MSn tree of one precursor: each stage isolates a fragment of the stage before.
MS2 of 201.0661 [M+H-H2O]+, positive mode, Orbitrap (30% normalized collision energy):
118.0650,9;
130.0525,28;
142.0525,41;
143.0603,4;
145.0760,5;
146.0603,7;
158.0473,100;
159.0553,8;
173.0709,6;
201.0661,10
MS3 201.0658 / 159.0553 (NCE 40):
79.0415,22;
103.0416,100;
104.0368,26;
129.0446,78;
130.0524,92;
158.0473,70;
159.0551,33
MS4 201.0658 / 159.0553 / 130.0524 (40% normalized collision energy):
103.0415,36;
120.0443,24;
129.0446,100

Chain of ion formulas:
C11H9N2O2+, minus C2H2O gives C9H7N2O+, minus CHO gives C8H6N2+
1. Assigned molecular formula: C11H10N2O3
2. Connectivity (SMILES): COc1ccc(-n2ccc(C(=O)O)n2)cc1
